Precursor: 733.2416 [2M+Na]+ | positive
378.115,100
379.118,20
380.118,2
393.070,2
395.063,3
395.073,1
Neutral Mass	355.1256
Formula	C15H16F3N5O2
Instrument	Bruker timsTOF Pro 2
Collision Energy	40 eV
Ccs	262.8
